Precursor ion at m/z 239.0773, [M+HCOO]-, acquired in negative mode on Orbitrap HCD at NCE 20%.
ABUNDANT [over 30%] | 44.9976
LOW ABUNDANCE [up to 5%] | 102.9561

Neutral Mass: 194.0790
Formula: C7H14O6
Class: Organic oxygen compounds > Organooxygen compounds
Np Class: Carbohydrates; Polyols; Cyclitols
Smiles: C1(O)C(O)C(O)C(O)C(O)C1OC
Name: L-Quebrachitol
Reported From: Glycine max, Medicago sativa, Viscum album, Genista corsica, among others
